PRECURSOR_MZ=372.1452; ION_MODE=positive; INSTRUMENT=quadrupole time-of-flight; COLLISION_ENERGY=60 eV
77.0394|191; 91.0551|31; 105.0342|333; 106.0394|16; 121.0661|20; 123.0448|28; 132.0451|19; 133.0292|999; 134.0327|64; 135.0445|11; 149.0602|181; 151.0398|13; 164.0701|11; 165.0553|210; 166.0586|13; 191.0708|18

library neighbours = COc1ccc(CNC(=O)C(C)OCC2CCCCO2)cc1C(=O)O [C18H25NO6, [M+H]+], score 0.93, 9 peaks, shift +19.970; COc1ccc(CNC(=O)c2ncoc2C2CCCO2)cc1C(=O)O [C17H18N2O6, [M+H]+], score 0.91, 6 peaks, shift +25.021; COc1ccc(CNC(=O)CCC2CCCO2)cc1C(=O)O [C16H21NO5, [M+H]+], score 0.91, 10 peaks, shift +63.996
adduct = [M+H]+
neutral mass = 371.1369
formula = C20H21NO6
precursor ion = C20H22NO6+
fragments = 165.0553 C9H9O3+; 133.0292 C8H5O2+; 105.0342 C7H5O+
rdbe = 11
smiles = COc1ccc(CNC(=O)CCc2ccc3c(c2)OCCO3)cc1C(=O)O
